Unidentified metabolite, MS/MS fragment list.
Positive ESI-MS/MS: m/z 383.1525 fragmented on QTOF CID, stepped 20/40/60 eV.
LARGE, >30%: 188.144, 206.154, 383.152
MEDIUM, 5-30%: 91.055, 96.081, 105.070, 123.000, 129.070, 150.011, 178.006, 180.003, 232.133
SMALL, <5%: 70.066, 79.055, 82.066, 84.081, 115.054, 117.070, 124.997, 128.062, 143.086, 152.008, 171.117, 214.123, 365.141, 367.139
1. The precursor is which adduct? [M+H]+
2. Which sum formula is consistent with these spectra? C22H23ClN2O2
3. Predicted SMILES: O=C(c1[nH]c2ccccc2c1Cl)N1CCCC(CO)(Cc2ccccc2)C1
